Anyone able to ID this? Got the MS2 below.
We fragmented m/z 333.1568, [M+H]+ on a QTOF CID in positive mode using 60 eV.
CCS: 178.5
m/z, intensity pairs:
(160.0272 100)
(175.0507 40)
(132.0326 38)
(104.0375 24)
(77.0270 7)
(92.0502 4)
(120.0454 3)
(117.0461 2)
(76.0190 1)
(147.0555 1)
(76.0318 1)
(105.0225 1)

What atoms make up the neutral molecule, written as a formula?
C16H20N4O4
Suggested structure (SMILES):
COc1cccn2ncc(C(=O)N3CCC(OC(=O)N(C)C)C3)c12
Name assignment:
1-{4-methoxypyrazolo[1,5-a]pyridine-3-carbonyl}pyrrolidin-3-yl N,N-dimethylcarbamate
